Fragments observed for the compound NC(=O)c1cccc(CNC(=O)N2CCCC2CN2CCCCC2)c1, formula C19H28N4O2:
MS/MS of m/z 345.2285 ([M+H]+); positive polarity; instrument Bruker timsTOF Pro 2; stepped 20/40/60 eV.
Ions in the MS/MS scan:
strong (>30%): 84.082 134.061 169.171 260.140 345.229
medium (5-30%): 86.097 106.066
weak (<5%): 79.055 195.150
Collision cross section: 178.4
